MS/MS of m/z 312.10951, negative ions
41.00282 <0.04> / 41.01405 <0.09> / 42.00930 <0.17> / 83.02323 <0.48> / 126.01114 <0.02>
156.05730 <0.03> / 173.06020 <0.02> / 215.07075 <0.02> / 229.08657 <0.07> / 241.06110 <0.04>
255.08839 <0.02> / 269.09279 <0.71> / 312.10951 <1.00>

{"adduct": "[M-H]-", "neutral_mass": "313.1175", "formula": "C15H15N5O3", "fragments": "229.08657 C14H13O3-; 83.02323 CHN5-; 41.00282 C2HO-", "rdbe": "11", "smiles": "c1cc(C(=O)OCC)ccc1-c1ccc(CNc2nn[nH]n2)o1", "instrument": "Orbitrap ID-X", "collision_energy": "NCE 20/30/60 merged"}
